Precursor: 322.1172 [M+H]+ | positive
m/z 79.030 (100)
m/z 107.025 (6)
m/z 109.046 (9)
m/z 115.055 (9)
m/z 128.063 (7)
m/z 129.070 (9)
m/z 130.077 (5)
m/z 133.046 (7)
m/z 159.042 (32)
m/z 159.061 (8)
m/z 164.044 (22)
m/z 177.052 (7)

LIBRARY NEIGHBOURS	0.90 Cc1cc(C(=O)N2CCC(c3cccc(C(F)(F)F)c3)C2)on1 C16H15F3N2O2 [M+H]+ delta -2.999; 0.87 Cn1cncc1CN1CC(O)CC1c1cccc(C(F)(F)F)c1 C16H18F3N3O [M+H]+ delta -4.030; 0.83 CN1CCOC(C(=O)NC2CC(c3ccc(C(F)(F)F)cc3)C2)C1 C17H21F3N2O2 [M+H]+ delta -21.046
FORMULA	C16H14F3N3O
NAME	2-{3-[3-(trifluoromethyl)phenyl]pyrrolidine-1-carbonyl}pyrazine
SMILES	O=C(c1cnccn1)N1CCC(c2cccc(C(F)(F)F)c2)C1
INSTRUMENT	Bruker timsTOF Pro 2
COLLISION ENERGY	60 eV
